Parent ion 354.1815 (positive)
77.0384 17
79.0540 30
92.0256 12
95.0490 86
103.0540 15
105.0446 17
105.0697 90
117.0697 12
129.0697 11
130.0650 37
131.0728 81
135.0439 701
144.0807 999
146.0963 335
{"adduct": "[M+H]+", "neutral_mass": "353.1739", "formula": "C20H23N3O3", "fragments": "146.0963 C10H12N+, 144.0807 C10H10N+, 135.0439 C8H7O2+, 105.0697 C8H9+, 95.0490 C6H7O+", "diagnostic_ions": "135.0439 = methylenedioxybenzyl or methoxybenzoyl", "smiles": "COc1ccccc1C(=O)NCC(=O)NC1CN(C)Cc2ccccc21", "instrument": "Orbitrap ID-X", "collision_energy": "60% (normalized)"}
